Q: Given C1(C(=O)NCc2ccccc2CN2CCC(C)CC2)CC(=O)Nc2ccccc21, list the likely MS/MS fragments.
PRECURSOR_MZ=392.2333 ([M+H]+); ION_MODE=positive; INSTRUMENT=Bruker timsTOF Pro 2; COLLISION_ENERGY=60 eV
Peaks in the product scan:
77.040 (4) <C6H5+>
91.055 (11) <C7H7+>
93.071 (16) <C7H9+>
100.113 (3) <C6H14N+>
101.040 (4) <C8H5+>
103.055 (2) <C8H7+>
105.071 (12) <C8H9+>
118.066 (9) <C8H8N+>
120.082 (54) <C8H10N+>
128.050 (94) <C9H6N+>
146.061 (100) <C9H8NO+>
148.077 (2) <C9H10NO+>
